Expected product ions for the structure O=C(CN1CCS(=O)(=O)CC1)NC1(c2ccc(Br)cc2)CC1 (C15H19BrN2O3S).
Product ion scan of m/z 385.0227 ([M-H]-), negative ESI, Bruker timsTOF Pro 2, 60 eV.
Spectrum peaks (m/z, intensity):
- > 30 %: 78.919 [Br-]
- 5–30 %: 63.963 [O2S-] 78.985 [CH3O2S-] 92.048 92.997
- ≤ 5 %: 102.034
